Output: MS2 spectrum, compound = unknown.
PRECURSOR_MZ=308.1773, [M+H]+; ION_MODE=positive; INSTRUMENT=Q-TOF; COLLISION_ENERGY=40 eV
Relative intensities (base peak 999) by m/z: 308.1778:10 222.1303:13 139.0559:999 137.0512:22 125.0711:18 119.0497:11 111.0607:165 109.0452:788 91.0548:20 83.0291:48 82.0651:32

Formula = C16H22FN3O2
Groups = methoxy; tertiary amine; urea; benzene ring; piperidine; aryl fluoride
Smiles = N1CCN(C2CCN(Cc3cc(F)ccc3OC)CC2)C1=O
